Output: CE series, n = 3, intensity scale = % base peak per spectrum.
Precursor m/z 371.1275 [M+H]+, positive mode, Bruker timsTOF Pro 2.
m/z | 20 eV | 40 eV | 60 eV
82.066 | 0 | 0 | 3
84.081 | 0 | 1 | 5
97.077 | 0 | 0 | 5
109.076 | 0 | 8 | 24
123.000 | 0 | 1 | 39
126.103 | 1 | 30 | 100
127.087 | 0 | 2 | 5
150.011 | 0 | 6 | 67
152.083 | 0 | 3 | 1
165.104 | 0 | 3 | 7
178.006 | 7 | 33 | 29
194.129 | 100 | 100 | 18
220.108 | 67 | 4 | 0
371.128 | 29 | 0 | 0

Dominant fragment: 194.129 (C10H16N3O+) at low energy, 126.103 (C6H12N3+) at high energy.
Assign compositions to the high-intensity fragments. 220.108 C11H14N3O2+, 194.129 C10H16N3O+, 178.006 C9H5ClNO+, 150.011 C8H5ClN+, 126.103 C6H12N3+, 109.076 C6H9N2+. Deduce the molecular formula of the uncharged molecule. C19H19ClN4O2. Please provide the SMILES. O=C(c1[nH]c2ccccc2c1Cl)N1CCCC(c2noc(C3CC3)n2)C1.
